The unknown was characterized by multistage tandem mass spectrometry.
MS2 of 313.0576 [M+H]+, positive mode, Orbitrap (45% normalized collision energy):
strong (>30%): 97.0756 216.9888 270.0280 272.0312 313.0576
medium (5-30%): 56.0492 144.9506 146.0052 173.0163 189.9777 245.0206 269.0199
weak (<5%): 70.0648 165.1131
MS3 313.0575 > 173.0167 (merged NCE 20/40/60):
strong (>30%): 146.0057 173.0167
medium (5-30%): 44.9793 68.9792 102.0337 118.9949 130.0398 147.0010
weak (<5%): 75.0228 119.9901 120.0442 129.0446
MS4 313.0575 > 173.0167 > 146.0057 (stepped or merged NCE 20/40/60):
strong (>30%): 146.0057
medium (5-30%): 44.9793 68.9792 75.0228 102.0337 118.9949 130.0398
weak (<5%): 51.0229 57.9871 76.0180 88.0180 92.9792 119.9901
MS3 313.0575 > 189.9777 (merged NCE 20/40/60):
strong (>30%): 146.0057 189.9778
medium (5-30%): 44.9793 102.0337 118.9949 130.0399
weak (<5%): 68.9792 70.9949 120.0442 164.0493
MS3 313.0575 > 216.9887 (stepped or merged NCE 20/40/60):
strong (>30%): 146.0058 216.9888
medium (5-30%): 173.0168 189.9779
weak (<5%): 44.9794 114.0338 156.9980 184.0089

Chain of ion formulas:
C15H13N4S2+ -(C5H8N2)-> C10H5N2S2+
formula: C15H12N4S2
smiles: Cc1cc(C)n(-c2ncnc3scc(-c4cccs4)c23)n1
